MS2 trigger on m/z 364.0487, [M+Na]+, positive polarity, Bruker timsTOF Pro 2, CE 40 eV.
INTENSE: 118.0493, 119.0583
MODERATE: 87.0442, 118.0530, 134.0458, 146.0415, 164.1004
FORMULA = C14H16ClN3O3S
SMILES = Cc1nc(S(=O)(=O)N2CC(C)Oc3c(Cl)cccc32)cn1C
